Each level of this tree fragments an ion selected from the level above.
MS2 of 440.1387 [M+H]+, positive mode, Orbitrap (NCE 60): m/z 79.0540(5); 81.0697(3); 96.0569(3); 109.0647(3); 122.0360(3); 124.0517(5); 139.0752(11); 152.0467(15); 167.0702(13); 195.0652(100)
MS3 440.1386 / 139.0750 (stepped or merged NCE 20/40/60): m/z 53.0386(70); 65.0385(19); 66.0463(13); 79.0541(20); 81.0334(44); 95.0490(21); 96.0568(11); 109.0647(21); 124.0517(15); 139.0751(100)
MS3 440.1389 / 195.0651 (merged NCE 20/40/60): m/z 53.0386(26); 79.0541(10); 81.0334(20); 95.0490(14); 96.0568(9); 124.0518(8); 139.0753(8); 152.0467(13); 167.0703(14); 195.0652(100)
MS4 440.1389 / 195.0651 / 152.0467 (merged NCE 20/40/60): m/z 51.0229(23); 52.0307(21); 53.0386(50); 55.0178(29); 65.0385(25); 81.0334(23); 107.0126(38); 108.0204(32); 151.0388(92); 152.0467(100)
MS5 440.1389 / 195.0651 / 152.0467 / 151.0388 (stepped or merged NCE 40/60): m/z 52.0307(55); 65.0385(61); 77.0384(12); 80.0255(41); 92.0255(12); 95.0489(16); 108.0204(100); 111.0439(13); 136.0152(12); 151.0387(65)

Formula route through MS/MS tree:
C21H22N5O4S+, minus C13H11N5O2S gives C8H11O2+
C21H22N5O4S+, minus C11H11N5S gives C10H11O4+, minus C2H3O gives C8H8O3+, minus H gives C8H7O3+
formula: C21H21N5O4S
smiles: CCc1nnc2sc(-c3ccc(NC(=O)c4cc(OC)c(OC)c(OC)c4)cc3)nn12
